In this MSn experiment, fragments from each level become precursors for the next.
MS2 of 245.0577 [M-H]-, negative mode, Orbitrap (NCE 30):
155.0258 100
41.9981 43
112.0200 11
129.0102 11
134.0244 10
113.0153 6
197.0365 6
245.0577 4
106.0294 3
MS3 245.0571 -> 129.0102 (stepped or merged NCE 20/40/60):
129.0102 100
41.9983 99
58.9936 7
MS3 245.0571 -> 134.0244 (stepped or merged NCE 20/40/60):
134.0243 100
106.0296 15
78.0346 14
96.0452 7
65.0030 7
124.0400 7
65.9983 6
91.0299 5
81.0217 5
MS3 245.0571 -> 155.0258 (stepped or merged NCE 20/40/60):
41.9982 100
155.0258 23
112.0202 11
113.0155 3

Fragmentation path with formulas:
C9H10FN2O5- -(C5H8O3)-> C4H2FN2O2-
C9H10FN2O5- -(C3H6O3)-> C6H4FN2O2-
Question: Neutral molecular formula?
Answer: C9H11FN2O5
Question: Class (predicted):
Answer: Pyrimidine nucleosides / Pyrimidine 2-deoxyribonucleosides
Question: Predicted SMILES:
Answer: O=c1[nH]c(=O)n(C2CC(O)C(CO)O2)cc1F
Question: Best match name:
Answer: floxuridine
